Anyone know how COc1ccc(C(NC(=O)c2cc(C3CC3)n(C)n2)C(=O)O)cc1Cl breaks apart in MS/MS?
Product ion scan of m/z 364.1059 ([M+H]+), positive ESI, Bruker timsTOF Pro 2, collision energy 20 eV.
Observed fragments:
199.017:999 149.072:166 318.100:77 166.098:57 319.093:33 171.022:32 164.047:21
